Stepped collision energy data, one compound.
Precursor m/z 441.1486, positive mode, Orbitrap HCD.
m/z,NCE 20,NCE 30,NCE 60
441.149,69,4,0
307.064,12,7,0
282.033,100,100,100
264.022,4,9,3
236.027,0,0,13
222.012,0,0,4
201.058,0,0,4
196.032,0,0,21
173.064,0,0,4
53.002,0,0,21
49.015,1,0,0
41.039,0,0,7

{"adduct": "[M+H]+", "formula": "C23H22ClFN4O2", "smiles": "Cc1ccncc1N1CCN(C(=O)c2cn(C3CC3)c3cc(Cl)c(F)cc3c2=O)CC1"}
